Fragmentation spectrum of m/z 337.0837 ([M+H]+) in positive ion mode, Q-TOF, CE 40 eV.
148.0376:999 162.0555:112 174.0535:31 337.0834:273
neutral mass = 336.0755
formula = C13H15F3N2O3S
fragments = 148.0376 C6H5F3N+
smiles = CC1CN(C(=O)c2ccncc2C(F)(F)F)CCS(=O)(=O)C1
